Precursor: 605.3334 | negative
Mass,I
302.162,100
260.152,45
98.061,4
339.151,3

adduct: [2M-H]-
neutral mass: 303.1695
formula: C15H21N5O2
fragments: 302.162 C15H20N5O2-; 260.152 C13H18N5O-; 98.061 C5H8NO-
smiles: CC(=O)N1CCC(C(=O)Nc2cncnc2N2CCCC2)C1
instrument: Bruker timsTOF Pro 2
collision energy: 20/40/60 eV combined
ccs: 240.0
